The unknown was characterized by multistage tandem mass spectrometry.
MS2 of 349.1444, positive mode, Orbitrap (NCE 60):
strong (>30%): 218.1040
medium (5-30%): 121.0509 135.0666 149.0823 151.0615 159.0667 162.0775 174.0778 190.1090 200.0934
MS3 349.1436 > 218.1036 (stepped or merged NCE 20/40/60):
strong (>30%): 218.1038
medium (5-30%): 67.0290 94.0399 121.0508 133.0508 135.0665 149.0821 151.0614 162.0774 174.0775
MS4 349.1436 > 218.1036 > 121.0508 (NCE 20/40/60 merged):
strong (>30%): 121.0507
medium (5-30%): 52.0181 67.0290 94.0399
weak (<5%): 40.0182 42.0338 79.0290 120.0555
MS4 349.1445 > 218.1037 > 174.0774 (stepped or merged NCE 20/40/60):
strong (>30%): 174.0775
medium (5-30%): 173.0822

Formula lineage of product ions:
C15H21N6O2S+ -(C5H9NOS)-> C10H12N5O+ -(C5H7NO)-> C5H5N4+
C15H21N6O2S+ -(C5H9NOS)-> C10H12N5O+ -(C2H4O)-> C8H8N5+
Note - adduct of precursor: [M+H]+
Candidate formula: C15H20N6O2S
Write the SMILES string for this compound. c1(N2CCOC(C(=O)N3CCSCC3)C2)nccn2c(C)nnc12
